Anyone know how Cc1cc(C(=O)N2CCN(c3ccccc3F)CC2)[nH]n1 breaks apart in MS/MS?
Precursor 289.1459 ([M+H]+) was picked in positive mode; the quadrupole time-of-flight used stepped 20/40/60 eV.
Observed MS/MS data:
(108.056 0.028) (109.040 1.000) (138.072 0.098) (152.082 0.151) (178.098 0.093) (181.114 0.156) (246.104 0.166) (289.146 0.303)
Ion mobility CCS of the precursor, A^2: 167.5
